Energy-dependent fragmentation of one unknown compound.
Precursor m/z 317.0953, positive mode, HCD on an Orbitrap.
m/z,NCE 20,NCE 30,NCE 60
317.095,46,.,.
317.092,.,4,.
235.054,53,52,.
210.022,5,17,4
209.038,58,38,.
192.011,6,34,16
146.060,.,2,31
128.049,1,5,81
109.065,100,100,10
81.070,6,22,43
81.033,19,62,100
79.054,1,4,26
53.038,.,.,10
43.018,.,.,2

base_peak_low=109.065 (C7H9O+); base_peak_high=81.033 (C5H5O+)
adduct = [M+H]+
fragments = 235.054 C11H11N2O2S+, 209.038 C9H9N2O2S+, 192.011 C9H6NO2S+, 128.049 C9H6N+, 109.065 C7H9O+, 81.070 C6H9+, 81.033 C5H5O+, 79.054 C6H7+
formula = C16H16N2O3S
smiles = CC(Cc1ccoc1)NS(=O)(=O)c1cccc2cccnc12
